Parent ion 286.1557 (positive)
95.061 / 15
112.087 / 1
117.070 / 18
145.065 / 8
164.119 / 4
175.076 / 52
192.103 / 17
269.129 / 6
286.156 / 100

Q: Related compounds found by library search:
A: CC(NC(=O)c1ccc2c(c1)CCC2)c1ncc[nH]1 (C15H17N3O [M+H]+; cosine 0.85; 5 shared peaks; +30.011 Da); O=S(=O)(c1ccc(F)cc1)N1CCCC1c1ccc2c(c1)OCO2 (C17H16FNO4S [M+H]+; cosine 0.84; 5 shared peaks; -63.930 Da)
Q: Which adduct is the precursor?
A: [M+H]+
Q: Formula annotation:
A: C16H19N3O2
Q: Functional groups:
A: tertiary amine; benzene ring; pyrrolidine; pyrazole
Q: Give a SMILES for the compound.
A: [nH]1cc(C)c(CN2CCCC2c2ccc3c(c2)OCO3)n1
Q: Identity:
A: 3-{[2-(1,3-dioxaindan-5-yl)pyrrolidin-1-yl]methyl}-4-methyl-1H-pyrazole
Q: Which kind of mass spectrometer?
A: Bruker timsTOF Pro 2
Q: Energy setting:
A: 20 eV
Q: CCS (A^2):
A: 166.2
